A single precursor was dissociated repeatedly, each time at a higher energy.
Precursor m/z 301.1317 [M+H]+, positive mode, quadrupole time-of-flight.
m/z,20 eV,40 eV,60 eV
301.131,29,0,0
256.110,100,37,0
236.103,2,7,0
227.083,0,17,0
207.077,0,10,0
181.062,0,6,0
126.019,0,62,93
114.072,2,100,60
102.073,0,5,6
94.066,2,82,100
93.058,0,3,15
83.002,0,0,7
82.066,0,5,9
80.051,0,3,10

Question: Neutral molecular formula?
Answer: C12H17FN4O4
Question: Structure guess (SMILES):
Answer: COc1cc(C(=O)NCC2CC(F)CN2CC(N)=O)on1
